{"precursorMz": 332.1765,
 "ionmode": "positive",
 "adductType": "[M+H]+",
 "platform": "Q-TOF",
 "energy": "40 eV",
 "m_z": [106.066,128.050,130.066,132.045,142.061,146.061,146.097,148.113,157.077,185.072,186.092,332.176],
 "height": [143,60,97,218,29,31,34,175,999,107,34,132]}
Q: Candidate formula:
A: C21H21N3O
Q: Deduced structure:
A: c1nn(-c2ccccc2)cc1CC(=O)N1CCCCc2ccccc21
